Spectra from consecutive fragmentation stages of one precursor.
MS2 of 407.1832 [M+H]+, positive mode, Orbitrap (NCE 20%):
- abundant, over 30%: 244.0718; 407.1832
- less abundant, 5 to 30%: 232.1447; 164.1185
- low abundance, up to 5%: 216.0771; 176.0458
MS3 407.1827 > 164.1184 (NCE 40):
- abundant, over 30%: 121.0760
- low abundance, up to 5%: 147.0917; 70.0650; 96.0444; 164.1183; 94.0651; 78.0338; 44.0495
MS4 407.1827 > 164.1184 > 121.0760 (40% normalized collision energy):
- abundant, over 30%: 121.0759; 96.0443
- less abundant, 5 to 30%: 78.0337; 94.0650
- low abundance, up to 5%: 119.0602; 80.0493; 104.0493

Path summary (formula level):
C21H23N6O3+ -(C12H9N3O3)-> C9H14N3+ -(C2H5N)-> C7H9N2+
Elemental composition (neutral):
C21H22N6O3
What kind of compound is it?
Piperazines
2D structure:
O=C(CCCn1ncn2c(cc3occc32)c1=O)N1CCN(c2ccccn2)CC1
Name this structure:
7-{4-OXO-4-[4-(2-PYRIDYL)PIPERAZINO]BUTYL}FURO[2',3':4,5]PYRROLO[1,2-D][1,2,4]TRIAZIN-8(7H)-ONE
